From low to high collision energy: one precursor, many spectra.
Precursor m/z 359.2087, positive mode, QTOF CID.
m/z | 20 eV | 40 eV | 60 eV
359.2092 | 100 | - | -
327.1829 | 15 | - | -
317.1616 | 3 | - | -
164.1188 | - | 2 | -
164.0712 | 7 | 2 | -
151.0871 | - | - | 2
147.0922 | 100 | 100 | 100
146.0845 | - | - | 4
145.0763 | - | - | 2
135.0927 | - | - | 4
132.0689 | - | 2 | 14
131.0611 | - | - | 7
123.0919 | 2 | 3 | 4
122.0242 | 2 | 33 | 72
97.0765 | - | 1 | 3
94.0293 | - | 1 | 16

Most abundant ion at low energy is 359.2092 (C19H27N4O3+); at high energy it is 147.0922 (C9H11N2+).
The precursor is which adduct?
[M+H]+
Suggest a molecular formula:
C19H26N4O3
Assigned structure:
COC1CC(c2nc(C)c(C)[nH]2)N(C(=O)c2ccc(OC(C)C)nc2)C1
What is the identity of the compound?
5-[(2S,4R)-2-(4,5-dimethyl-1H-imidazol-2-yl)-4-methoxypyrrolidine-1-carbonyl]-2-(propan-2-yloxy)pyridine
